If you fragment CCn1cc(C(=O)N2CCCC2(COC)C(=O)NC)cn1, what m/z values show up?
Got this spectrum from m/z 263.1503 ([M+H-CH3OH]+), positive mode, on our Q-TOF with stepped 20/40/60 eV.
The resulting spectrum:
95.0242:83[C4H3N2O+] 123.0558:100[C6H7N2O+] 220.1086:5[C11H14N3O2+] 222.1258:3[C11H16N3O2+] 236.1397:5[C12H18N3O2+] 263.1510:47[C13H19N4O2+]
Ion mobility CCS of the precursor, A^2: 159.6
